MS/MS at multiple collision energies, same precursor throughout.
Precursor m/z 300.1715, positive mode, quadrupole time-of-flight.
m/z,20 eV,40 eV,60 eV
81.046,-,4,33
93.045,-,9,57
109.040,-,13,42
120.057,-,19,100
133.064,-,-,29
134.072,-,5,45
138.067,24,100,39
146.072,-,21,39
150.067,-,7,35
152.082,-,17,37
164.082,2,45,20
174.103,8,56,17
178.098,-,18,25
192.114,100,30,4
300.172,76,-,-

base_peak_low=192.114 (C10H14N3O+); base_peak_high=120.057 (C6H6N3+)
Q: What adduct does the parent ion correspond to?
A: [M+H]+
Q: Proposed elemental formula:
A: C17H21N3O2
Q: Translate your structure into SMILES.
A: Cc1ccc(OC2CCN(c3nccc(CO)n3)CC2)cc1
Q: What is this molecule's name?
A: {2-[4-(4-methylphenoxy)piperidin-1-yl]pyrimidin-4-yl}methanol
